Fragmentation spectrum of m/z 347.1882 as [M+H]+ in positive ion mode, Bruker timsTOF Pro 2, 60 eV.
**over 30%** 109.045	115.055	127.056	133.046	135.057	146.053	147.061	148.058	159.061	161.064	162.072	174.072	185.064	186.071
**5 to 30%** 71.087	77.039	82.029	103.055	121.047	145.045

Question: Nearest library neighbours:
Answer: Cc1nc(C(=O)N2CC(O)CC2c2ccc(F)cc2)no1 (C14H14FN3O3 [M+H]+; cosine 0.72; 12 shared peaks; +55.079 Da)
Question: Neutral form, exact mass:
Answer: 346.1805
Question: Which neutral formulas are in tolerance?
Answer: C18H23FN4O2 (+1.2 ppm), C14H28F2O7 (+1.8 ppm), C15H27ClF4N2 (+3.0 ppm), C10H24F2N6O5 (+9.5 ppm); 44 CHNOPSFCl formulas within 10 ppm
Question: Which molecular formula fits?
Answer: C18H23FN4O2
Question: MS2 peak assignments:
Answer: 161.064 C10H8FN+, 147.061 C10H8F+, 146.053 C10H7F+, 133.046 C9H6F+, 109.045 C7H6F+
Question: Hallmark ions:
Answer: 109.045 = fluorobenzyl
Question: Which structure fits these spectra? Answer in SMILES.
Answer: CC(C)CCn1cc(C(=O)N2CC(O)CC2c2cccc(F)c2)nn1
Question: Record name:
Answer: 5-(3-fluorophenyl)-1-[1-(3-methylbutyl)-1H-1,2,3-triazole-4-carbonyl]pyrrolidin-3-ol
